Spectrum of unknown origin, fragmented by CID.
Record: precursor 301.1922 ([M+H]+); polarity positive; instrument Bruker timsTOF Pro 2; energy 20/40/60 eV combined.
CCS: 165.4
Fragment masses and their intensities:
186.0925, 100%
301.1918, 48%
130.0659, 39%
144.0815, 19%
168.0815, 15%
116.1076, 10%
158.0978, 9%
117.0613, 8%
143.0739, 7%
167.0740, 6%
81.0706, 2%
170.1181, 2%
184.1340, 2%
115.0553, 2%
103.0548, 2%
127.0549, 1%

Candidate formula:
C18H24N2O2
Assigned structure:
c1ccc2[nH]cc(CCCC(=O)NCC3CCCOC3)c2c1
